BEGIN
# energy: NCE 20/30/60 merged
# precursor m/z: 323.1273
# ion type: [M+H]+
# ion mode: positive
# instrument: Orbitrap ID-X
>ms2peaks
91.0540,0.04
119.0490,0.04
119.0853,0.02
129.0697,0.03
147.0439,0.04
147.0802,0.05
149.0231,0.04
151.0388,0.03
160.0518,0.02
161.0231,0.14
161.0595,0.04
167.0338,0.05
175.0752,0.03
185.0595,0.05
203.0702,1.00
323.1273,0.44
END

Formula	C20H18O4
Class	Phenylpropanoids and polyketides / Linear 1,3-diarylpropanoids
Smiles	CC1(C)C=Cc2c(ccc(C(=O)C=Cc3ccc(O)cc3)c2O)O1
Name	Isobavachromene
